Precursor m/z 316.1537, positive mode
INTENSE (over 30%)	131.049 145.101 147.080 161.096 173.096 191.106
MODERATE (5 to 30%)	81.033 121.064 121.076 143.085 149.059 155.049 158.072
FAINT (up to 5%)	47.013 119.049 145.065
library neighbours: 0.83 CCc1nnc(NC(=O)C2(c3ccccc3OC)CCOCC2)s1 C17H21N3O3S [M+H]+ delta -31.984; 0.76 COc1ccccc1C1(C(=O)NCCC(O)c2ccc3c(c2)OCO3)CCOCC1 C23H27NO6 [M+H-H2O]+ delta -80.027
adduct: [M+H]+
formula: C18H21NO4
fragments: 191.106 C12H15O2+, 173.096 C12H13O+, 131.049 C9H7O+
smiles: COc1ccccc1C1(C(=O)NCc2ccco2)CCOCC1
instrument: Orbitrap ID-X
collision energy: 30% (normalized)
